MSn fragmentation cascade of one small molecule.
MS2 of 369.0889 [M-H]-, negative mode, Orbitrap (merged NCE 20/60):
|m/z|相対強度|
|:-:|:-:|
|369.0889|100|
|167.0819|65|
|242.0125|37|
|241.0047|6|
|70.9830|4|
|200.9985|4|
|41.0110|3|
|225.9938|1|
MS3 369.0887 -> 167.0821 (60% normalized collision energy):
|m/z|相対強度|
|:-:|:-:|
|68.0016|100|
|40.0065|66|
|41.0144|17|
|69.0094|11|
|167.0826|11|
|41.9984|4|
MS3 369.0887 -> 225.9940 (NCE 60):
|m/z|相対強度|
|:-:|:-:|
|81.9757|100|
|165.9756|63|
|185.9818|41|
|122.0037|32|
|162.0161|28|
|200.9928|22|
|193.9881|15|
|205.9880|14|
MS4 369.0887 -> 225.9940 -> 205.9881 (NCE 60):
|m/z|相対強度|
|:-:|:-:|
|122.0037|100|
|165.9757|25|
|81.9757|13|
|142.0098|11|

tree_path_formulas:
C17H16F3N2O2S- -(C7H13NO2)-> C10H3F3NS- -(FH)-> C10H2F2NS-
Top-ranked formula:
C17H17F3N2O2S
Proposed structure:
C(F)(F)(F)c1cccc(-c2csc(NC(=O)C3(C)CCOCC3)n2)c1
